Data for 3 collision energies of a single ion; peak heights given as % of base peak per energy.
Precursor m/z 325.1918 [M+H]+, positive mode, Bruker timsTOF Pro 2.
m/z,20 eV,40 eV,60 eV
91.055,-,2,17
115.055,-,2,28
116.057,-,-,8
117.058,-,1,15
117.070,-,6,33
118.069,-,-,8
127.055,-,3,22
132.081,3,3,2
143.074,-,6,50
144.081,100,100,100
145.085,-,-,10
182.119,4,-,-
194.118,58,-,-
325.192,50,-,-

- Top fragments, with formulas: 194.118 C11H16NO2+; 144.081 C10H10N+; 143.074 C10H9N+; 127.055 C10H7+; 117.070 C9H9+; 117.058 C8H7N+; 115.055 C9H7+; 91.055 C7H7+
- Give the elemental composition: C20H24N2O2
- Molecular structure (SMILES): Cc1ccc(OCC(O)CNCCc2c[nH]c3ccccc23)cc1
- Any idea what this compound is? 1-{[2-(1H-indol-3-yl)ethyl]amino}-3-(4-methylphenoxy)propan-2-ol
